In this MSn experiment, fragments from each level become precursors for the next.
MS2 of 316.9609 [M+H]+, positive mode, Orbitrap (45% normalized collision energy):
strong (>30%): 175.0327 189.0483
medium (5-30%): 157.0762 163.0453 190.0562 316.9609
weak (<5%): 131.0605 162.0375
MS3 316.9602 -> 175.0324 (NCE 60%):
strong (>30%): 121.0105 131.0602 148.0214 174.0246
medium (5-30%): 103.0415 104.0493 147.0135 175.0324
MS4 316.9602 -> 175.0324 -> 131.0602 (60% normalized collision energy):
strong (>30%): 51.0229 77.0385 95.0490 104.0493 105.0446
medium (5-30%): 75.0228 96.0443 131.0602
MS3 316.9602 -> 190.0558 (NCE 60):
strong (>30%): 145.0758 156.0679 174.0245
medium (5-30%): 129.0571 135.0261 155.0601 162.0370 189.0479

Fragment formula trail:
C10H10IN2S+ -(CH3I)-> C9H7N2S+ -(CS)-> C8H7N2+
C10H10IN2S+ -(I)-> C10H10N2S+
Question: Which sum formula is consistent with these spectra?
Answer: C10H9IN2S
Question: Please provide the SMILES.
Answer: Cc1sc(C)c(-c2ccncn2)c1I
